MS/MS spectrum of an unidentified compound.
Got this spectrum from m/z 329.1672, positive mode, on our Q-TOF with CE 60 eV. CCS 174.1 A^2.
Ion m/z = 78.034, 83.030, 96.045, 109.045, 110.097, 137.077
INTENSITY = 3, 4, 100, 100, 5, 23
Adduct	[M+H]+
Formula	C19H21FN2O2
Smiles	CC(C)(C(=O)N1CCC(Oc2cccnc2)C1)c1ccc(F)cc1
